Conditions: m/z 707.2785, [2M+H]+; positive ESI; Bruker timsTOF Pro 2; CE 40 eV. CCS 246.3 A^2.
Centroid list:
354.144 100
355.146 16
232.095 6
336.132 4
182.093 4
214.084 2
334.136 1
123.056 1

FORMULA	C17H18F3N3O2
FRAGMENTS	336.132 C17H17F3N3O+, 232.095 C11H13F3NO+
SMILES	Cc1cc(CC(=O)N2CC(O)CC2c2ccccc2C(F)(F)F)n[nH]1
NAME	1-{4-hydroxy-2-[2-(trifluoromethyl)phenyl]pyrrolidin-1-yl}-2-(5-methyl-1H-pyrazol-3-yl)ethan-1-one
